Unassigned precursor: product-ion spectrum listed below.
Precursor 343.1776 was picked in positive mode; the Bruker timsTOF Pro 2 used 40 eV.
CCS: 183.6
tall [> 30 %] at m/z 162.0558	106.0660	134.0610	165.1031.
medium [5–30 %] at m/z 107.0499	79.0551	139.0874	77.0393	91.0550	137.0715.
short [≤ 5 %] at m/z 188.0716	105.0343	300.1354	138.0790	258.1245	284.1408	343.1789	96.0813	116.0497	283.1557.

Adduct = [M+H]+
Neutral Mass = 342.1692
Precursor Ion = C18H23N4O3+
Formula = C18H22N4O3
Groups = amide, pyridine, piperidine
Smiles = Cc1nnc(C2CCCN(C(=O)c3cc(C4CC4)[nH]c(=O)c3)C2C)o1
